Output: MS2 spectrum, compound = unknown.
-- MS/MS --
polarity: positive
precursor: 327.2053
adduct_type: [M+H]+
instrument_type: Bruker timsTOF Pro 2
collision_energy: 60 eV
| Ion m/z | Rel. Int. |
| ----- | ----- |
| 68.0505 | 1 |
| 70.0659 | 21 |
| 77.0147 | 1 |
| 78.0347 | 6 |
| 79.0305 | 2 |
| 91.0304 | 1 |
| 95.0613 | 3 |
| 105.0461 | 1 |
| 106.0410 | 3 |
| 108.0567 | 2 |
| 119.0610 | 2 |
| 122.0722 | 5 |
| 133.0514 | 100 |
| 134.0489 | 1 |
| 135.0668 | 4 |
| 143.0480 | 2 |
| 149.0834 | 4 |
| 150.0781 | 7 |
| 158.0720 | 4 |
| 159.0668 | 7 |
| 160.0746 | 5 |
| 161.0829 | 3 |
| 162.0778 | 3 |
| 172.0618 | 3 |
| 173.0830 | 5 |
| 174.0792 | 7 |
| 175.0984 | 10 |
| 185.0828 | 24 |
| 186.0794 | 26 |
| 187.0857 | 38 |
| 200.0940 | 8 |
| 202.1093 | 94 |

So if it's [M+H]+, the molecule itself is 327.2053 - 1.0073 = 326.1980 Da.
25 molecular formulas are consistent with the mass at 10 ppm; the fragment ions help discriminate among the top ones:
C15H26F4N2O -0.3 ppm, 54%
C13H23FN8O +0.4 ppm, 64%
C16H22N8 +3.9 ppm, 99%
C20H26N2O2 -4.3 ppm, 49%
C15H26N4O4 +8.0 ppm, 50%
Formula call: C16H22N8 | +3.9 ppm | RDBE 10
Which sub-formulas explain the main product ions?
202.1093 C10H12N5+, loss of C6H11N3
187.0857 C9H9N5+, loss of C7H14N3
186.0794 C9H8N5+, loss of C7H15N3
185.0828 C10H9N4+, loss of C6H14N4
133.0514 C6H5N4+, loss of C10H18N4
Taken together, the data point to CC(C)Cn1cnnc1C1CCCN1c1ncnc2c1cnn2C (C16H22N8).
Stereo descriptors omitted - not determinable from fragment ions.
